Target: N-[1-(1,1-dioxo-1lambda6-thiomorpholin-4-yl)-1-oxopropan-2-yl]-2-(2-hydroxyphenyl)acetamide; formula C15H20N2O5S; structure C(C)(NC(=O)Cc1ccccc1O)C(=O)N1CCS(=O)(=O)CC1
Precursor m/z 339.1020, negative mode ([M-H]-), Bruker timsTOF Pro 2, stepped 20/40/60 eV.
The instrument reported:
mz,intensity,formula
87.056,6,C3H7N2O-
90.986,6,C2H3O2S-
97.041,4,C4H5N2O-
107.050,9,C7H7O-
113.072,31,C5H9N2O-
131.037,5,C8H5NO-
133.030,54,C8H5O2-
160.077,3,C10H10NO-
203.083,12,C11H11N2O2-
204.067,6,C11H10NO3-
205.066,5,
221.093,67,C11H13N2O3-
247.109,62,C13H15N2O3-
339.102,100,C15H19N2O5S-
